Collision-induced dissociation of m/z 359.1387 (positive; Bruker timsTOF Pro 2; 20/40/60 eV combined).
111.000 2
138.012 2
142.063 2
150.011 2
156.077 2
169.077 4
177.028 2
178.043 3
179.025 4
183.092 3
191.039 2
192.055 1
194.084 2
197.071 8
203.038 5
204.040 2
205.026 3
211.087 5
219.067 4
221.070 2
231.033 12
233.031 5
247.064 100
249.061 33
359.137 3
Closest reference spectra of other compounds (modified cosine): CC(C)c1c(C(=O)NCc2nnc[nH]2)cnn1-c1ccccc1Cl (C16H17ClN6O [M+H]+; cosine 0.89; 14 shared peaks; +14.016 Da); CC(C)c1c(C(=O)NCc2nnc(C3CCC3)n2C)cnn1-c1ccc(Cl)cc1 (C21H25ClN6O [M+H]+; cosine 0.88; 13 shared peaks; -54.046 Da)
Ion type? [M+H]+
Which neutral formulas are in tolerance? C17H19ClN6O (+1.5 ppm), C10H15F5N8O (+7.1 ppm), C14H19FN4O6 (+7.2 ppm), C20H15FN6 (-7.8 ppm), C22H18F4 (-8.5 ppm); 91 CHNOPSFCl formulas within 10 ppm
Which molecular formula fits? C17H19ClN6O
Assign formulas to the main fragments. 247.064 C13H12ClN2O+; 231.033 C12H8ClN2O+; 211.087 C13H11N2O+; 203.038 C11H8ClN2+; 197.071 C12H9N2O+; 169.077 C11H9N2+
Compound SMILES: CC(C)c1c(C(=O)NCc2cn(C)nn2)cnn1-c1ccc(Cl)cc1
